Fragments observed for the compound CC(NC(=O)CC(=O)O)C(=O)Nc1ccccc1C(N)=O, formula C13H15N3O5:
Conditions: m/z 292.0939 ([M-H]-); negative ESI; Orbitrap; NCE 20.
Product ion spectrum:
intense (over 30%): 230.0926 [C12H12N3O2-]
moderate (5 to 30%): 135.0562 [C7H7N2O-] 188.0824 [C10H10N3O-] 248.1030 [C12H14N3O3-]
faint (up to 5%): 206.0929 [C10H12N3O2-]
